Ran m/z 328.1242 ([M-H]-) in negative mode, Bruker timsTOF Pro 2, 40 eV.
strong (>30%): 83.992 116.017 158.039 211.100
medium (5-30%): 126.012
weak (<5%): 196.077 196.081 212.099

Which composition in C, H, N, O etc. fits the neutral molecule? C16H19N5OS. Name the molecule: 3-(2-methoxyethyl)-N-{[2-methyl-4-(1H-pyrazol-1-yl)phenyl]methyl}-1,2,4-thiadiazol-5-amine. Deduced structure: COCCc1nsc(NCc2ccc(-n3cccn3)cc2C)n1.
